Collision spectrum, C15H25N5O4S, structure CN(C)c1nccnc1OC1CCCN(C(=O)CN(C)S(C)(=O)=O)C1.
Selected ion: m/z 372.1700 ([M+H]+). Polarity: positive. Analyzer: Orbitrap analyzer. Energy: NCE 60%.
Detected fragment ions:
m/z | Relative | ion
--- | --- | ---
44.049 | 240 | C2H6N+
67.054 | 50 | C5H7+
84.080 | 439 | C5H10N+
112.075 | 198 | C6H10NO+
122.027 | 999 | C3H8NO2S+
125.058 | 86 | C5H7N3O+
140.081 | 218 | C6H10N3O+
153.102 | 128 | C8H13N2O+
154.110 | 94 | 
162.058 | 74 | 
233.095 | 20 | C9H17N2O3S+
